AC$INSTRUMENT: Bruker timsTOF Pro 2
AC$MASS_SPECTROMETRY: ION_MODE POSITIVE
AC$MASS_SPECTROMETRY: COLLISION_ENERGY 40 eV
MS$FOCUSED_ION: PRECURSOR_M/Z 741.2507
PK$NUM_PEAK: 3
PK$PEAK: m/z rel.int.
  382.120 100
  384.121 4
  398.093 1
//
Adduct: [2M+Na]+
Formula: C18H21N3O3S
Precursor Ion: C36H42N6NaO6S2+
